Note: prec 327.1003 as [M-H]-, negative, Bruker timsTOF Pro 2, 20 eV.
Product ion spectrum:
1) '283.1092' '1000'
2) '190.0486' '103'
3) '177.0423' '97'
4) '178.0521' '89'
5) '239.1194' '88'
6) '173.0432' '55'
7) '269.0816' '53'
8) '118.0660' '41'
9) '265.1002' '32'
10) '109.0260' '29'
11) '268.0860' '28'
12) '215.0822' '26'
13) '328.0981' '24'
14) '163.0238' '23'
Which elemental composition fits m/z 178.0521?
C9H8NO3-
Proposed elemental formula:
C17H16N2O5
IHD?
11
Write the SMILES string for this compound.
CN(C(=O)c1ccc(C(=O)O)o1)C1CCN(c2ccccc2)C1=O
Name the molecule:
5-[methyl(2-oxo-1-phenylpyrrolidin-3-yl)carbamoyl]furan-2-carboxylic acid
